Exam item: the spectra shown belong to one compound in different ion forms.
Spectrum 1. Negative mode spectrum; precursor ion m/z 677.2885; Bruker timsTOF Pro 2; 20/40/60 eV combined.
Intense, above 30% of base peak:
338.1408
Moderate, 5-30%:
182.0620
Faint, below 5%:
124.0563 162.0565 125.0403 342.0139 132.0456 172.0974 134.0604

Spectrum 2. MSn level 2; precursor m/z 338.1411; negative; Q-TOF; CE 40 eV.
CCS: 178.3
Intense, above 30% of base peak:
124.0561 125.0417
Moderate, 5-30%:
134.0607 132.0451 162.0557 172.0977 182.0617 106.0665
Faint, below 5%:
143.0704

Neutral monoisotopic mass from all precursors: 339.1479 from 677.2885 as [2M-H]-; 339.1484 from 338.1411 as [M-H]-.
1. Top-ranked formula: C17H22FNO5
2. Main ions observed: from the [2M-H]- precursor, 338.1408 C17H21FNO5-; 182.0620 C9H9FNO2-; 162.0565 C9H8NO2-; 124.0563 C7H7FN-
3. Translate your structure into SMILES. Cc1ccc(F)c(OCC(=O)NCC(C(=O)O)C2CCOCC2)c1
4. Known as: 3-[2-(2-fluoro-5-methylphenoxy)acetamido]-2-(oxan-4-yl)propanoic acid
